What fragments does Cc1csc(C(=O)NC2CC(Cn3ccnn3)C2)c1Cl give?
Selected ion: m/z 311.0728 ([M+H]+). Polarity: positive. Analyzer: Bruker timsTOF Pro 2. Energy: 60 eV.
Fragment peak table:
158.967 : 100 "C6H4ClOS+"
130.972 : 21 "C5H4ClS+"
87.000 : 20
78.940 : 11
94.995 : 10 "C5H3S+"
96.003 : 7 "C5H4S+"
98.019 : 4 "C5H6S+"
97.011 : 4 "C5H5S+"
Collision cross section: 170.8
